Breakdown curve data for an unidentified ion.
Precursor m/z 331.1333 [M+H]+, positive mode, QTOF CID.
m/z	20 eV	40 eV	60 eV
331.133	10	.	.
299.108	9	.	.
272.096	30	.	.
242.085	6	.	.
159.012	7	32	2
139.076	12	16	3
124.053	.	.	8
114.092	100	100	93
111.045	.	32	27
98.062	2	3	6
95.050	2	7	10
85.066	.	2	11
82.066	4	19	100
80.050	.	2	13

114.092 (C6H12NO+) rules the low-energy spectrum, and 82.066 (C5H8N+) rules the high-energy one.
1. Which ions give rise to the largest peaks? 272.096 C12H18NO4S+, 159.012 C6H7O3S+, 139.076 C8H11O2+, 114.092 C6H12NO+, 111.045 C6H7O2+, 85.066 C5H9O+, 82.066 C5H8N+, 80.050 C5H6N+
2. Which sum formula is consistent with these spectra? C14H22N2O5S
3. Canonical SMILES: CNC(=O)C1(COC)CCCN1S(=O)(=O)c1cc(C)oc1C
4. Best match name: 1-[(2,5-dimethylfuran-3-yl)sulfonyl]-2-(methoxymethyl)-N-methylpyrrolidine-2-carboxamide
